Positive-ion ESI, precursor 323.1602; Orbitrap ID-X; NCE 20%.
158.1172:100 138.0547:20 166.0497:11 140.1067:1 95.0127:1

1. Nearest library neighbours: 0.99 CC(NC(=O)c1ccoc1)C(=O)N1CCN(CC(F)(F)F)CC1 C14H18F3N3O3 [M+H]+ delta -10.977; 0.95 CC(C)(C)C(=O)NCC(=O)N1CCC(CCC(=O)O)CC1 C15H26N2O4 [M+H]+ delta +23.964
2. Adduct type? [M+H]+
3. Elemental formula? C16H22N2O5
4. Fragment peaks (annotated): 166.0497 C8H8NO3+, 158.1172 C8H16NO2+, 138.0547 C7H8NO2+
5. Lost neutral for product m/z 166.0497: C8H15NO2
6. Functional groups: carboxylic acid, amide, piperidine, furan
7. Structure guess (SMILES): CC(NC(=O)c1ccco1)C(=O)N1CCCC(CCC(=O)O)C1
